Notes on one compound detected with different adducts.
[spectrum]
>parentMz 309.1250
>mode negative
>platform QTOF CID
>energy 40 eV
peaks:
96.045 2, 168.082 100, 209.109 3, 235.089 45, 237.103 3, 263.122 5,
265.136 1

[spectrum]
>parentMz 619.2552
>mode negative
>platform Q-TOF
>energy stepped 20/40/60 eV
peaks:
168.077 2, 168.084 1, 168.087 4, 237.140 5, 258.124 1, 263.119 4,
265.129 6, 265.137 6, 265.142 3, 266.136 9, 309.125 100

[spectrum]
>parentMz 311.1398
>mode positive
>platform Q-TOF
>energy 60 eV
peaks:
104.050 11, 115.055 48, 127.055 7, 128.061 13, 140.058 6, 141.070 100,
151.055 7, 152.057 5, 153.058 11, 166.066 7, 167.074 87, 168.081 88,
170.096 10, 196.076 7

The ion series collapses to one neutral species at 310.1323 from 309.1250 as [M-H]-, 310.1312 from 619.2552 as [2M-H]-, 310.1325 from 311.1398 as [M+H]+.
1. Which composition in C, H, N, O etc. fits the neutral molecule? C18H18N2O3
2. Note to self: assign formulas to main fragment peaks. from the [M-H]- precursor, 263.122 C17H15N2O-, 235.089 C15H11N2O-, 168.082 C12H10N-
3. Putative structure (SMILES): Cc1nc(-c2ccccc2)ccc1C(=O)N1CCCC1C(=O)O
4. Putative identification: 1-(2-methyl-6-phenylpyridine-3-carbonyl)pyrrolidine-2-carboxylic acid
